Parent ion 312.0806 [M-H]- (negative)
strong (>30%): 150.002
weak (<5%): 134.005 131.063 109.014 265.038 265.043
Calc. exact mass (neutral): 313.0885. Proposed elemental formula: C16H15N3O2S. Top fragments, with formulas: 150.002 C7H4NOS-. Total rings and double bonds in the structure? 11. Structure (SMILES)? CONC(=O)c1ccccc1SCc1cn2ccccc2n1. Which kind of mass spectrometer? Bruker timsTOF Pro 2. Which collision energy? 40 eV. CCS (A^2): 174.2.
